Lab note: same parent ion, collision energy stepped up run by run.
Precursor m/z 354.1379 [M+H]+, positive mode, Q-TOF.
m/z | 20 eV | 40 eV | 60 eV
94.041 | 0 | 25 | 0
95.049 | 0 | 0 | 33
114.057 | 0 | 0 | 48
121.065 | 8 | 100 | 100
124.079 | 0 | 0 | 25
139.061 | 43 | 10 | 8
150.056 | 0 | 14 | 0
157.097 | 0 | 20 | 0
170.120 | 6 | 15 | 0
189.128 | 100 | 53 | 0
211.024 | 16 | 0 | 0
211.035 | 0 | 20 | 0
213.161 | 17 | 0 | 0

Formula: C17H23NO5S
Smiles: O=C(O)CC1CCCCN1S(=O)(=O)CCc1ccc2c(c1)CCO2
